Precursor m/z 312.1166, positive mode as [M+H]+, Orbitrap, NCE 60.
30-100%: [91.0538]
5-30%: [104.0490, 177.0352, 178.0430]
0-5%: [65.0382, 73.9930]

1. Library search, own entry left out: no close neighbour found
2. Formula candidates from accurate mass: C11H16F3N3O4 (+0.1 ppm), C17H17N3OS (+0.3 ppm), C12H20F2NO4P (-1.5 ppm), C15H19FNO3P (+2.1 ppm), C14H15F2N3O3 (+3.8 ppm); 17 CHNOPSFCl formulas within 5 ppm
3. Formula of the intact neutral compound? C17H17N3OS
4. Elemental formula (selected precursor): C17H18N3OS+
5. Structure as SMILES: OCCn1c(SCc2ccccc2)nnc1-c1ccccc1
